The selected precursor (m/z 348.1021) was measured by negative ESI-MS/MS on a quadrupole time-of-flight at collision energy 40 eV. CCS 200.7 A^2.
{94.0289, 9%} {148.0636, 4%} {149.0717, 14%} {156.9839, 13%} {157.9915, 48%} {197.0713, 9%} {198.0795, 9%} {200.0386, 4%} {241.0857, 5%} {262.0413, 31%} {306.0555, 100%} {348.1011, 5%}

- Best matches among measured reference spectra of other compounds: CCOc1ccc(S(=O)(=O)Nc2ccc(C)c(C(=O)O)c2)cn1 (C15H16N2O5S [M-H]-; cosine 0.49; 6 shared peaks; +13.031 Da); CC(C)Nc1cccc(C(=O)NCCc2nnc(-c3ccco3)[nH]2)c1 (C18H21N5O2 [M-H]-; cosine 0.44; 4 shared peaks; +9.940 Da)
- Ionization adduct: [M-H]-
- Formulas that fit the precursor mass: C16H19N3O4S (-0.7 ppm), C10H20N7O3PS (+2.2 ppm), C17H17F2N3OS (+9.6 ppm); 88 CHNOPSFCl formulas within 10 ppm
- Top-ranked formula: C16H19N3O4S
- Give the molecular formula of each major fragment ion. 306.0555 C13H12N3O4S-; 200.0386 C8H10NO3S-; 157.9915 C5H4NO3S-; 156.9839 C5H3NO3S-; 149.0717 C8H9N2O-; 94.0289 C5H4NO-
- What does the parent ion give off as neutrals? C3H6 (propene) to 306.0555
- Annotated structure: C(C(N)=O)c1ccc(NS(=O)(=O)c2ccc(OC(C)C)nc2)cc1
